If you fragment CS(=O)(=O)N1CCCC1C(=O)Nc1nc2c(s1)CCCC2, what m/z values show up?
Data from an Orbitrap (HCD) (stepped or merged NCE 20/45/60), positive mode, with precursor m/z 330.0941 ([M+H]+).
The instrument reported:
strong [>30%]: 70.065 [C4H8N+] / 148.042 [C5H10NO2S+] / 155.064 [C7H11N2S+] / 330.094 [C13H20N3O3S2+]
